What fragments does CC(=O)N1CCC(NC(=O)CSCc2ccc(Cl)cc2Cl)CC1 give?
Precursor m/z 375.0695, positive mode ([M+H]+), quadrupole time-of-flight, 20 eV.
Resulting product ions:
Big peaks [> 30 %] | 375.0698	158.9769
Mid-size peaks [5–30 %] | 333.0588	143.1185	126.0919	84.0809
